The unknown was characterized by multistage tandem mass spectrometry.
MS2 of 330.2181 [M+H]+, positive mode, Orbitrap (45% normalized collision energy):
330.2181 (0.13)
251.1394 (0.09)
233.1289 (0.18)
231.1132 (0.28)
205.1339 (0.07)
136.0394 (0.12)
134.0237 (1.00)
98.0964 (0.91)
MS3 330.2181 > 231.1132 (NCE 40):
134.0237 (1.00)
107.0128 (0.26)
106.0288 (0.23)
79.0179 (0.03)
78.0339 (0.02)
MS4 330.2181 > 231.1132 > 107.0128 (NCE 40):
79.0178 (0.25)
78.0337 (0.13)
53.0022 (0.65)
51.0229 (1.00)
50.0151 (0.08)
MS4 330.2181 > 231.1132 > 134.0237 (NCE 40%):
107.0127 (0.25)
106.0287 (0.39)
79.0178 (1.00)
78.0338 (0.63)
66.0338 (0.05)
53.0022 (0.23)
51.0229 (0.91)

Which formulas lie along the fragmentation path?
C19H28N3O2+ -(C6H13N)-> C13H15N2O2+ -(C6H11N)-> C7H4NO2+
Formula	C19H27N3O2
Name	1-[5-(azepane-1-carbonyl)pyridine-3-carbonyl]azepane
Smiles	O=C(c1cncc(C(=O)N2CCCCCC2)c1)N1CCCCCC1
